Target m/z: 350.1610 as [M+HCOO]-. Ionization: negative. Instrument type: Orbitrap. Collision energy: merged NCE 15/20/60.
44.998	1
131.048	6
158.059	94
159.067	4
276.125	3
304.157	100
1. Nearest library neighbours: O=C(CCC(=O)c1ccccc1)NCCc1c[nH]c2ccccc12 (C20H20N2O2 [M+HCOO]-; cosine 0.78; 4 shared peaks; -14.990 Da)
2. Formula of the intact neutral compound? C18H19N5
3. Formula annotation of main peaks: 304.157 C18H18N5-, 159.067 C8H7N4-, 158.059 C8H6N4-
4. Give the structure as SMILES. c1(CNc2cccc(-c3ncn[nH]3)c2)ccc(C2CCC2)nc1
